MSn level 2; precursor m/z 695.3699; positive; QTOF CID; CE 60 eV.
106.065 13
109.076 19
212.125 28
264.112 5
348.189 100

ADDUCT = [2M+H]+
FORMULA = C19H23F2N3O
FRAGMENTS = 348.189 C19H24F2N3O+, 212.125 C12H16F2N+, 109.076 C6H9N2+, 106.065 C7H8N+
SMILES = Cc1n[nH]c(C)c1CC(=O)N1CCC(Cc2cccc(F)c2F)CC1
